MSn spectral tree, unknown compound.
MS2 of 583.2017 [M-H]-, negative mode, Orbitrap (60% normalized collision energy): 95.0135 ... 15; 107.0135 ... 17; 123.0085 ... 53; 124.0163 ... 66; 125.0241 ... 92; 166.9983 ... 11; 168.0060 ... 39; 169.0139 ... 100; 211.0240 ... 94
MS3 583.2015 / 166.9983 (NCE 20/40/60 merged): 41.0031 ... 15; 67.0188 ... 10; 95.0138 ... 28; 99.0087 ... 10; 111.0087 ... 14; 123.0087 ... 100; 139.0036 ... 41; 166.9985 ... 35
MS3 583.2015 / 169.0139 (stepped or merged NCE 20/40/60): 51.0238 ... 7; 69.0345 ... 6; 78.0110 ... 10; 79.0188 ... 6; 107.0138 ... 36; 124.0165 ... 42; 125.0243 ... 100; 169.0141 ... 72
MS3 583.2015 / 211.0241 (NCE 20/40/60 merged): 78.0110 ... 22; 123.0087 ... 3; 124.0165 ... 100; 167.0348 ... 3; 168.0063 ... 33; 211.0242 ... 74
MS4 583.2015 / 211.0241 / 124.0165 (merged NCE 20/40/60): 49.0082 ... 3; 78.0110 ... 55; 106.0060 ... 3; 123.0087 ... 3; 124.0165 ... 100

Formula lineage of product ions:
C27H35O14-, minus C20H32O9 gives C7H3O5-
C27H35O14-, minus C20H30O9 gives C7H5O5-
C27H35O14-, minus C18H28O8 gives C9H7O6-, minus C3H3O3 gives C6H4O3-
{"formula": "C27H36O14", "class": "Benzenoids > Benzene and substituted derivatives > Benzoic acids and derivatives", "smiles": "CC(C)(O)C=C1C(=O)C(C)(C)C(=O)C(C)(C)C1(O)OC1OC(COC(=O)c2cc(O)c(O)c(O)c2)C(O)C(O)C1O"}
